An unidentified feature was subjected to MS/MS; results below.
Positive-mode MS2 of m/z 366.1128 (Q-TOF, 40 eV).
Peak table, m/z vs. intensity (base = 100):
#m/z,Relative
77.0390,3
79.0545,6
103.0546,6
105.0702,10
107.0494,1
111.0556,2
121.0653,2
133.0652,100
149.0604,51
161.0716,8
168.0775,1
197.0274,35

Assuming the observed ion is [M+H]+, M is 366.1128 - 1.0073 = 365.1055 Da.
108 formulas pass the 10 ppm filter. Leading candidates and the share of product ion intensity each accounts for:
C17H15N7OS -1.0 ppm, 100%
C11H14F3N7O4 -1.1 ppm, 100%
C14H13F2N7O3 +2.0 ppm, 100%
C11H18Cl2FN9 +2.5 ppm, 100%
C16H19N3O5S +2.7 ppm, 100%
Explained-intensity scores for C16H19N3O5S and C17H15N7OS are indistinguishable; the molecular formula is C16H19N3O5S (+2.7 ppm, RDBE 9).
Main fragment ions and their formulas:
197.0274 C9H9O3S+, loss of C7H11N3O2
133.0652 C9H9O+, loss of C7H11N3O4S
105.0702 C8H9+, loss of C8H11N3O5S
103.0546 C8H7+, loss of C8H13N3O5S
79.0545 C6H7+, loss of C10H13N3O5S
Fragmentation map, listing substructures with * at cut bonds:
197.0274 *S(=O)(=O)c1ccc2c(c1)CC(C)O2
133.0652 *c1ccc2c(c1)CC(C)O2
Record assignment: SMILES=O=S(=O)(c1ccc2c(c1)CC(C)O2)N1CCOC(c2nnc(C)o2)C1; formula=C16H19N3O5S
